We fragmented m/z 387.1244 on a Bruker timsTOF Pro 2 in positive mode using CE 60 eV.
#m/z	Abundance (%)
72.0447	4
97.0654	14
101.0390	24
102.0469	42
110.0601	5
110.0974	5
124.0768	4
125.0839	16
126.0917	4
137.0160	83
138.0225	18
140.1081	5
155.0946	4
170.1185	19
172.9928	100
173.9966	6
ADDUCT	[M+H]+
FORMULA	C18H24Cl2N2O3
SMILES	CC(NC(=O)CN1CCOC2(CCOCC2)C1)c1ccc(Cl)cc1Cl
